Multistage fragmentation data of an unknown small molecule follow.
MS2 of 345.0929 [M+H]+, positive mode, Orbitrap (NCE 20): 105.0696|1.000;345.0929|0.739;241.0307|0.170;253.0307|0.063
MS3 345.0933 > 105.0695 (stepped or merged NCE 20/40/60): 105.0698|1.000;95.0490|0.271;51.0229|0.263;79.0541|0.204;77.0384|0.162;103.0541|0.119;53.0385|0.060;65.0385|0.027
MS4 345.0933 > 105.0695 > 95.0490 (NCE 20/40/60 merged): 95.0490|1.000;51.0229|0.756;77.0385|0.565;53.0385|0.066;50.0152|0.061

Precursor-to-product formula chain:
C17H18ClN4S+ -(C9H9ClN4S)-> C8H9+
- Elemental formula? C17H17ClN4S
- Candidate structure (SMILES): Cc1ccccc1CSc1nnc(Cc2ccc(Cl)cc2)n1N
- Name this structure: 3-(4-chlorobenzyl)-5-[(2-methylbenzyl)sulfanyl]-4H-1,2,4-triazol-4-amine
